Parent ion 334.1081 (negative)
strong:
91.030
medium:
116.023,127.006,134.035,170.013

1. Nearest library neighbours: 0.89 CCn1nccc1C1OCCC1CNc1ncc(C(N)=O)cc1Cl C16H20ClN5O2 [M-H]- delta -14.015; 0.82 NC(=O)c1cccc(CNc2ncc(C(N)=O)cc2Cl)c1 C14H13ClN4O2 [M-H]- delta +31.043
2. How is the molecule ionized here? [M-H]-
3. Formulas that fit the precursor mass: C15H18ClN5O2 (+1.4 ppm), C14H18N5O3P (+1.9 ppm), C16H21N3OS2 (+8.3 ppm); 68 CHNOPSFCl formulas within 10 ppm
4. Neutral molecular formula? C15H18ClN5O2
5. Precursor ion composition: C15H17ClN5O2-
6. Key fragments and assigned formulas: 170.013 C6H5ClN3O-; 134.035 C6H4N3O-; 91.030 C5H3N2-
7. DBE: 9
8. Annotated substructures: amide, pyridine, pyrazole, aryl chloride
9. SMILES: C(N)(=O)c1cnc(NCC2CCOC2c2ccnn2C)c(Cl)c1
10. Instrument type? Bruker timsTOF Pro 2
11. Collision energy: 60 eV
12. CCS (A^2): 178.0
